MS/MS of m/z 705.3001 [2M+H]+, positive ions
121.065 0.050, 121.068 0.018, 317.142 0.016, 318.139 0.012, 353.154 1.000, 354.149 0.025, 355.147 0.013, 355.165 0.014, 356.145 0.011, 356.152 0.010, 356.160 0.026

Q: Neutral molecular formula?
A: C17H24N2O4S
Q: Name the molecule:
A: N-(1-methanesulfinylpropan-2-yl)-1-[(4-methoxyphenyl)methyl]-5-oxopyrrolidine-3-carboxamide
Q: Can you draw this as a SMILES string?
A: CC(CS(C)=O)NC(=O)C1CC(=O)N(Cc2ccc(OC)cc2)C1
Q: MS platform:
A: Bruker timsTOF Pro 2
Q: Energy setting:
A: 20 eV
Q: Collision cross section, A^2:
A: 253.8
